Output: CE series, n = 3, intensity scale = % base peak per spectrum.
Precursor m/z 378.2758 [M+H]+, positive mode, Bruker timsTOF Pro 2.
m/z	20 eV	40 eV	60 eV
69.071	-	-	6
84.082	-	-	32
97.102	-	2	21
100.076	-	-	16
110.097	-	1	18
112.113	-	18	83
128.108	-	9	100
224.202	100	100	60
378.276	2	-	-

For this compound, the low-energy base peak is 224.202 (C14H26NO+) and the high-energy base peak is 128.108 (C7H14NO+).
Fragment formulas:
224.202 C14H26NO+, 128.108 C7H14NO+, 112.113 C7H14N+, 110.097 C7H12N+, 100.076 C5H10NO+, 97.102 C7H13+, 84.082 C5H10N+
Candidate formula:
C21H35N3O3
Canonical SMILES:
O1CCC(c2nnc(C3CCCCN3CCOC3CCCCCC3)o2)CC1
